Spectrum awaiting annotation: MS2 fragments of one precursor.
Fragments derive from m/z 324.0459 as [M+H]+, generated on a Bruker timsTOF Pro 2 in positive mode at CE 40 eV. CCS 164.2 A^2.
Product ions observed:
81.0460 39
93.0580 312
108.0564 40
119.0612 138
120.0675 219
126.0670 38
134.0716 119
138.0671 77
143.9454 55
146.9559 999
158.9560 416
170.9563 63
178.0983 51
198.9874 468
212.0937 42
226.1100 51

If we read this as [M+H]+, the neutral should be 324.0459 - 1.0073 = 323.0386 Da.
The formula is C12H14BrN5O (+1.4 ppm, RDBE 8).
Interpreting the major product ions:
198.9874 C7H8BrN2+, loss of C5H7N3O
158.9560 C4H4BrN2+, loss of C8H11N3O
146.9559 C3H4BrN2+, loss of C9H11N3O
138.0671 C6H8N3O+, loss of C6H7BrN2
134.0716 C7H8N3+, loss of C5H7BrN2O
120.0675 C7H8N2+, loss of C5H7BrN3O
119.0612 C7H7N2+, loss of C5H8BrN3O
Bond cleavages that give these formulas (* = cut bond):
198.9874 *CC1(n2cc(Br)cn2)CC1
146.9559 *n1cc(Br)cn1
138.0671 *CNc1nccc(CO)n1
134.0716 *NCC1(n2cc(*)cn2)CC1
Conclusion: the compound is OCc1ccnc(NCC2(n3cc(Br)cn3)CC2)n1, formula C12H14BrN5O.
